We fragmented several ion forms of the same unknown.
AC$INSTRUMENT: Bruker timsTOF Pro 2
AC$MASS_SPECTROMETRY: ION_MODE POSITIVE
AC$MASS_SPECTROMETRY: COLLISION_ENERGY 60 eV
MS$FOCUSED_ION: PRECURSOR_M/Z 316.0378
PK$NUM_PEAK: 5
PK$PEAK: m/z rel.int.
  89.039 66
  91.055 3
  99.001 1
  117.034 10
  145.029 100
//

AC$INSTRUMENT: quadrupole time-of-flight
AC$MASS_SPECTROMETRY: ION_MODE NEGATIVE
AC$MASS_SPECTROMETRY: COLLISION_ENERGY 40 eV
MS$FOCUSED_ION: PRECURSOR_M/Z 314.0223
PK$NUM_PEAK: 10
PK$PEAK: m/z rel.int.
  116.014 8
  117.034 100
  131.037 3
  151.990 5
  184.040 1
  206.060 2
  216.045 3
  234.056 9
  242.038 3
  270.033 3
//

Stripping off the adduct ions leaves 315.0305 from 316.0378 as [M+H]+, 315.0296 from 314.0223 as [M-H]-.
Q: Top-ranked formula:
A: C16H10ClNO4
Q: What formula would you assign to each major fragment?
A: from the [M-H]- precursor, 234.056 C15H8NO2-, 151.990 C7H3ClNO-, 117.034 C8H5O-, 116.014 C7H2NO-
Q: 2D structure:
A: O=C(O)c1ccc(NC(=O)c2coc3ccccc23)cc1Cl
Q: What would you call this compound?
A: 4-(1-benzofuran-3-amido)-2-chlorobenzoic acid
